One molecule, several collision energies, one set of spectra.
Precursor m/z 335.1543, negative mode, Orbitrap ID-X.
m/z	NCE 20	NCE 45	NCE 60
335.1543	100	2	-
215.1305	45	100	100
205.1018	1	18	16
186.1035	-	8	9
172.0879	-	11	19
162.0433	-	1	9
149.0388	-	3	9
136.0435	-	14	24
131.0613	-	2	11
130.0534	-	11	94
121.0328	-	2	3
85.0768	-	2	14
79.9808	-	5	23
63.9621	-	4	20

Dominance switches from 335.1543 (C16H23N4O2S-) to 215.1305 (C12H15N4-) across the collision energy range.
Anyone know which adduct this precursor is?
[M-H]-
What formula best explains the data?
C16H24N4O2S
Translate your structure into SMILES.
CCCCS(=O)(=O)N1CCN(Cc2nc3ccccc3[nH]2)CC1
